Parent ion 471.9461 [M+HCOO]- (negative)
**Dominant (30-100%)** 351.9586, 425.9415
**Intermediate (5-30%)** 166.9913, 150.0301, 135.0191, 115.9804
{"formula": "C14H10IN3O3S", "groups": "amide, thioether, benzene ring, furan", "smiles": "c1(-c2ccco2)nnc(SCC(=O)Nc2ccc(I)cc2)o1", "name": "2-{[5-(2-furyl)-1,3,4-oxadiazol-2-yl]sulfanyl}-N-(4-iodophenyl)acetamide", "instrument": "Orbitrap ID-X", "collision_energy": "NCE 20%"}
